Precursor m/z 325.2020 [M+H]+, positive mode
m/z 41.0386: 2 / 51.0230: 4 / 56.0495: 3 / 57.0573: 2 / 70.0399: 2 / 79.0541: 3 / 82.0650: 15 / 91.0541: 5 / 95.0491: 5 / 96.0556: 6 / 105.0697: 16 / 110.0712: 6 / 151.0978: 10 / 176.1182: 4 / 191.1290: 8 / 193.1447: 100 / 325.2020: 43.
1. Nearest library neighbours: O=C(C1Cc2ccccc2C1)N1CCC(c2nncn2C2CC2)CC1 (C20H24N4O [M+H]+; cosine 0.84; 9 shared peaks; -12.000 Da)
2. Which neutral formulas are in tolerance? C19H32S2 (+0.6 ppm), C19H24N4O (-0.9 ppm), C18H28O5 (+3.2 ppm), C16H30F2O2S (+3.9 ppm), C16H25FN4O2 (-4.4 ppm); 12 CHNOPSFCl formulas within 5 ppm
3. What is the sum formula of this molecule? C19H24N4O
4. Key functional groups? amide; benzene ring; piperidine
5. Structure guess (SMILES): O=C(CCc1ccccc1)N1CCC(c2nncn2C2CC2)CC1
6. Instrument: Orbitrap ID-X, MSn scans merged into one pseudo-MS2
7. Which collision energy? NCE 20/40/45/60 merged
